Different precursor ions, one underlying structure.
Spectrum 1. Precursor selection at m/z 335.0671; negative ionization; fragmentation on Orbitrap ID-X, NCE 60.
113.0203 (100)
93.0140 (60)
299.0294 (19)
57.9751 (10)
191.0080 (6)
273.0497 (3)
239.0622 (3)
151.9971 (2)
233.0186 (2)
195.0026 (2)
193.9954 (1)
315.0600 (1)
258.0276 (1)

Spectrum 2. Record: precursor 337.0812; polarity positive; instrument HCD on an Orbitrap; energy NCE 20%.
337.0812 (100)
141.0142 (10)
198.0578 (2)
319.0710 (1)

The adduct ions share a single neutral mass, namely 336.0744 from 335.0671 as [M-H]-, 336.0739 from 337.0812 as [M+H]+.
Proposed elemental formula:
C16H14F2N2O2S
Annotate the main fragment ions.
from the [M-H]- precursor, 299.0294 C15H8FN2O2S-; 273.0497 C14H10FN2OS-; 191.0080 C9H4FN2S-; 113.0203 C6H3F2-; 93.0140 C6H2F-
Translate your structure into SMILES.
CC1(C)CC(=O)c2sc(NC(=O)c3c(F)cccc3F)nc2C1
